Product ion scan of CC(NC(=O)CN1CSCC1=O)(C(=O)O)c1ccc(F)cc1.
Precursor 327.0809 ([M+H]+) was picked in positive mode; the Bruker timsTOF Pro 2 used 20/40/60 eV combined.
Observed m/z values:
121.0452:999[C8H6F+] 144.0116:998[C5H6NO2S+] 88.0220:828[C3H6NS+] 116.0168:789[C4H6NOS+] 138.0718:696[C8H9FN+] 167.0508:446[C9H8FO2+] 101.0388:188[C8H5+] 139.0558:176[C8H8FO+] 281.0759:119[C13H14FN2O2S+] 161.0385:66 149.0398:63[C9H6FO+] 129.0452:29 75.0238:21
CCS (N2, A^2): 173.8
